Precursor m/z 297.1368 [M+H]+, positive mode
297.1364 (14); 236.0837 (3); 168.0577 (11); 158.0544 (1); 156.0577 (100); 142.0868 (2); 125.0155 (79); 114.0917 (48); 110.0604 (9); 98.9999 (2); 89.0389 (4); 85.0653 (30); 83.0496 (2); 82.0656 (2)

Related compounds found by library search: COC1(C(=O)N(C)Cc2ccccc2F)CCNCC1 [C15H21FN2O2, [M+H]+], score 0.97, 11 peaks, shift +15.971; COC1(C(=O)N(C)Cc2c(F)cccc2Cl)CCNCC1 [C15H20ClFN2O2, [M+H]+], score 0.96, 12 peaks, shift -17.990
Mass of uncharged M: 296.1292
Identify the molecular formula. C15H21ClN2O2
Q: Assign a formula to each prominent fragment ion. 168.0577 C9H11ClN+, 156.0577 C8H11ClN+, 125.0155 C7H6Cl+, 114.0917 C6H12NO+, 110.0604 C6H8NO+, 89.0389 C7H5+, 85.0653 C5H9O+
Diagnostic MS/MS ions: 125.0155 = chlorobenzyl
Rings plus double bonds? 6
Structure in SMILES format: COC1(C(=O)N(C)Cc2ccccc2Cl)CCNCC1
MS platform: Bruker timsTOF Pro 2
Which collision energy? 20/40/60 eV combined
CCS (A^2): 165.8
